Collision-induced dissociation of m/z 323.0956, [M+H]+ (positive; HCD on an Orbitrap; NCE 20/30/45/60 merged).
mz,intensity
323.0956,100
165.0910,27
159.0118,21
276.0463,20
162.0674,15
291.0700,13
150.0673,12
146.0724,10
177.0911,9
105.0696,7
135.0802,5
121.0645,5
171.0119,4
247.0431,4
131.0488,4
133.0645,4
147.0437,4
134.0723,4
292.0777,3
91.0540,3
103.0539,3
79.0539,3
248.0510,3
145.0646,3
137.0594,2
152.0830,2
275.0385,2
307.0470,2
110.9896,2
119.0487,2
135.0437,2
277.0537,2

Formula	C16H16ClFN2O2
Smiles	COc1cc2c(cc1OC)CN(c1ncc(Cl)cc1F)CC2
Name	2-(5-chloro-3-fluoropyridin-2-yl)-6,7-dimethoxy-1,2,3,4-tetrahydroisoquinoline
